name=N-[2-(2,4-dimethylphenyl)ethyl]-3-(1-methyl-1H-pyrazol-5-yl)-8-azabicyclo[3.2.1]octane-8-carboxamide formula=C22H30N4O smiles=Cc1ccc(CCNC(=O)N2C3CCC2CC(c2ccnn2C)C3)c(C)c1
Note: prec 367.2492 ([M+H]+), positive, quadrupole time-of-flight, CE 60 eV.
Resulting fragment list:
data = [(192.1501, 100.0), (82.0661, 89.9), (110.0969, 51.7), (91.0547, 30.7), (95.0609, 28.3), (109.0765, 27.1), (93.0704, 26.0), (77.0396, 24.8), (133.1020, 17.7), (83.0633, 16.1), (80.0504, 13.4), (105.0707, 12.3), (68.0504, 12.1), (175.1238, 12.0), (67.0551, 10.2), (147.0924, 10.0)]
Ion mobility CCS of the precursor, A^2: 184.2
